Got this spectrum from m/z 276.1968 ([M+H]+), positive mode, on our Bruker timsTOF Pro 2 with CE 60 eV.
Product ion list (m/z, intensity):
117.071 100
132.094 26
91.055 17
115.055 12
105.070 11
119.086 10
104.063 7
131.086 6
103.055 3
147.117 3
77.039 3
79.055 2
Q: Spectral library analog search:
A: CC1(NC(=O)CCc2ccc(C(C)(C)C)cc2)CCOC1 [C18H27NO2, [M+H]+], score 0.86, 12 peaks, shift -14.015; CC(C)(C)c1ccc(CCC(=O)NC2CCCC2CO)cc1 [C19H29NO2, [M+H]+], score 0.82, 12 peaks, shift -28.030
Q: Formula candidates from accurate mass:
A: C17H25NO2 (+3.6 ppm), C12H26ClN5 (+6.7 ppm), C14H29NO2S (-8.6 ppm), C10H22FN7O (+9.2 ppm); 7 CHNOPSFCl formulas within 10 ppm
Q: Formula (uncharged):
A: C17H25NO2
Q: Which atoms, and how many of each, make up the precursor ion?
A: C17H26NO2+
Q: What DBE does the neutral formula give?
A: 6
Q: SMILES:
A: CC(C)(C)c1ccc(CN2CCCC(C(=O)O)C2)cc1
